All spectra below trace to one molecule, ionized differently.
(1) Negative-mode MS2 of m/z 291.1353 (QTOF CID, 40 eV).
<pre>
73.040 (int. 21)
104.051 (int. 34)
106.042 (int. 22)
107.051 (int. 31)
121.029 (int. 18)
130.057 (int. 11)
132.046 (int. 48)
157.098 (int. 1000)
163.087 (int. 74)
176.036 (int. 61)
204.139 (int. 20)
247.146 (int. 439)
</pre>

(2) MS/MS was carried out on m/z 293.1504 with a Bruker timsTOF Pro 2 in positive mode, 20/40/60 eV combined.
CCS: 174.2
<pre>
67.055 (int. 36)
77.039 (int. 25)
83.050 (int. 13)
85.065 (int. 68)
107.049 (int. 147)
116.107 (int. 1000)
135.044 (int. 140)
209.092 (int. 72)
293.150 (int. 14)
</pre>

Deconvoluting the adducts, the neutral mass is 292.1426 from 291.1353 as [M-H]-; 292.1431 from 293.1504 as [M+H]+.
Question: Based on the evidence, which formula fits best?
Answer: C15H20N2O4
Question: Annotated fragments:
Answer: from the [M+H]+ precursor, 209.092 C10H13N2O3+, 135.044 C8H7O2+, 116.107 C6H14NO+, 107.049 C7H7O+, 85.065 C5H9O+
Question: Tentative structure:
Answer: CN(C(=O)NCc1ccc(C(=O)O)cc1)C1CCOCC1
